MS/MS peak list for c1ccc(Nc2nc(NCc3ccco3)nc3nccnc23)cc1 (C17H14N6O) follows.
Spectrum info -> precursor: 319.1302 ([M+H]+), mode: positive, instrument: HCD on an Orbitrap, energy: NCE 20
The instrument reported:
m/z=81.033 intensity=186 annotation=C5H5O+
m/z=251.104 intensity=324 annotation=C13H11N6+
m/z=319.130 intensity=1000 annotation=C17H15N6O+
